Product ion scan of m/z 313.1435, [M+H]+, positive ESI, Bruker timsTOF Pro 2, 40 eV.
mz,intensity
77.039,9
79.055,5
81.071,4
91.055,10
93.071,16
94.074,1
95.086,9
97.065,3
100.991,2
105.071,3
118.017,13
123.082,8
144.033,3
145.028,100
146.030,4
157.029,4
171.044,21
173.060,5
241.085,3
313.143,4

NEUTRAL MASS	312.1353
PRECURSOR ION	C14H22ClN4O2+
FRAGMENTS	123.082 C8H11O+; 105.071 C8H9+; 95.086 C7H11+; 93.071 C7H9+; 91.055 C7H7+; 81.071 C6H9+; 79.055 C6H7+; 77.039 C6H5+
FORMULA	C14H21ClN4O2
RDBE	6
GROUPS	aniline nitrogen; pyrimidine; aryl chloride
SMILES	CCOC1CC(Nc2ncnc(N)c2Cl)C12CCOCC2
